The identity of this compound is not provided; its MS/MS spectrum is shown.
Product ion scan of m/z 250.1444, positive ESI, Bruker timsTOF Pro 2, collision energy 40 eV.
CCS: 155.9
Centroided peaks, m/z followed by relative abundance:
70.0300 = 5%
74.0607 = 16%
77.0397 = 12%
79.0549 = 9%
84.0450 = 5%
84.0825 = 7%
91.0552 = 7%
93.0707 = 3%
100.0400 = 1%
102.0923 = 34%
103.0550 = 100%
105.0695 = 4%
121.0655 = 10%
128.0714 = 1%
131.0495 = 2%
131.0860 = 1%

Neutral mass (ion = [M+H]+): 250.1444 - 1.0073 = 249.1371 Da.
8 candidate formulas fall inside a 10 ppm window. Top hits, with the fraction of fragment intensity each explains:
C14H19NO3 +2.5 ppm, 97%
C12H16FN5 -7.4 ppm, 63%
C7H16FN7O2 +8.7 ppm, 94%
Fragment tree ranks C14H19NO3 first (+2.5 ppm, RDBE 6).
Explained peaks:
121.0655 C8H9O+, loss of C6H11NO2
103.0550 C8H7+, loss of C6H13NO3
102.0923 C5H12NO+, loss of C9H8O2
91.0552 C7H7+, loss of C7H13NO3; benzyl/tropylium
79.0549 C6H7+, loss of C8H13NO3
77.0397 C6H5+, loss of C8H15NO3; phenyl
74.0607 C3H8NO+, loss of C11H12O2
Formula C14H19NO3 - structure O1CCCN(C(=O)C(O)Cc2ccccc2)CC1.
